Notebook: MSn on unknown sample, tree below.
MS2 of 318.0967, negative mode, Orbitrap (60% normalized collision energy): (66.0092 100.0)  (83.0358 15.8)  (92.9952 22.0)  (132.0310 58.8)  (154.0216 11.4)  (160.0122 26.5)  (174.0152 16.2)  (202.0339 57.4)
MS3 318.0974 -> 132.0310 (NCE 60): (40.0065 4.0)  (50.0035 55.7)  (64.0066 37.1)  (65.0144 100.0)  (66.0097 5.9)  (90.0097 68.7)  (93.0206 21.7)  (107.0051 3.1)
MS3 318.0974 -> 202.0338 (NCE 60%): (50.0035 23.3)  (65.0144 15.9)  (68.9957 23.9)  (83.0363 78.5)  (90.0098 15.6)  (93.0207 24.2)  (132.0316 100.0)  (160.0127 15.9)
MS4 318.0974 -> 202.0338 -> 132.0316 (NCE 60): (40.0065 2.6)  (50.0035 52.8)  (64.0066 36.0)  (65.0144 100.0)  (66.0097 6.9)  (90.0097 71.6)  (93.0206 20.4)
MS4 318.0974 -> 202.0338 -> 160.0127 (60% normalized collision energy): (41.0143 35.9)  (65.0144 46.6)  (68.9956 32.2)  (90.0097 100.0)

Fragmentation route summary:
C15H11F3N5- -(C10H9F3)-> C5H2N5-
C15H11F3N5- -(C9H8)-> C6H3F3N5- -(CHF3)-> C5H2N5-
C15H11F3N5- -(C9H8)-> C6H3F3N5- -(CH2N2)-> C5HF3N3-
{"adduct": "[M-H]-", "formula": "C15H12F3N5", "name": "N-({bicyclo[4.2.0]octa-1,3,5-trien-7-yl}methyl)-5-(trifluoromethyl)-[1,2,4]triazolo[1,5-a]pyrimidin-7-amine", "smiles": "FC(F)(F)c1cc(NCC2Cc3ccccc32)n2ncnc2n1"}
